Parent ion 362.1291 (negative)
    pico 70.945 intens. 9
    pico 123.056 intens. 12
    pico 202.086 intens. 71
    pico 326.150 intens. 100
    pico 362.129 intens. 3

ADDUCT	[M+Cl]-
NEUTRAL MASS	327.1583
FORMULA	C18H21N3O3
PRECURSOR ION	C18H21ClN3O3-
FRAGMENTS	326.150 C18H20N3O3-
SMILES	CC(=NNC(=O)CCC(=O)Nc1ccc(C)c(C)c1)c1ccco1
INSTRUMENT	Orbitrap ID-X
COLLISION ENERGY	NCE 15%
